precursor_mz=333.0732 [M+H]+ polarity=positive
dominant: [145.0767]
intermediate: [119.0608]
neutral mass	332.0653
formula	C16H16N2O2S2
groups	sulfone; thioether; benzene ring; pyridine; imidazole
smiles	c1c(CSc2ccccc2S(C)(=O)=O)nc2c(C)cccn12
name	2-{[(2-methanesulfonylphenyl)sulfanyl]methyl}-8-methylimidazo[1,2-a]pyridine
instrument	Bruker timsTOF Pro 2
collision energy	40 eV
ccs	169.1
